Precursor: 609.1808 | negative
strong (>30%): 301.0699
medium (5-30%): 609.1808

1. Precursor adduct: [M-H]-
2. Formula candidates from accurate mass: C19H39ClF4N4O7S2 (-0.7 ppm), C20H35ClF3N6O8P (-2.3 ppm), C28H34O15 (-2.8 ppm), C42H24F2N2O (+3.9 ppm); 449 CHNOPSFCl formulas within 5 ppm
3. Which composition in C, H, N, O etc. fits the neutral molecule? C28H34O15
4. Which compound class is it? Flavonoid glycosides
5. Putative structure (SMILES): COc1cc(C2CC(=O)c3c(O)cc(OC4OC(CO)C(O)C(O)C4OC4OC(C)C(O)C(O)C4O)cc3O2)ccc1O
6. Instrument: Orbitrap ID-X
7. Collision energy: NCE 20%
